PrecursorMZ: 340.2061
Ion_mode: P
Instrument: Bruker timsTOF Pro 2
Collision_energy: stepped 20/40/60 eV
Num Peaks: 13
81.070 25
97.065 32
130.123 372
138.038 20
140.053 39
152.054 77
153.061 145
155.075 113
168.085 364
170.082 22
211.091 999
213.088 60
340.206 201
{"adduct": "[M+H]+", "neutral_mass": "339.1980", "precursor_ion": "C17H30N3O2S+", "fragments": "211.091 C10H15N2OS+, 168.085 C9H14NS+, 155.075 C8H13NS+, 153.061 C8H11NS+, 130.123 C7H16NO+", "formula": "C17H29N3O2S", "rdbe": "5", "groups": "urea, thiazole", "smiles": "CN(CC1CCCCO1)C(=O)NCCc1nc(C(C)(C)C)cs1", "name": "3-[2-(4-tert-butyl-1,3-thiazol-2-yl)ethyl]-1-methyl-1-[(oxan-2-yl)methyl]urea"}
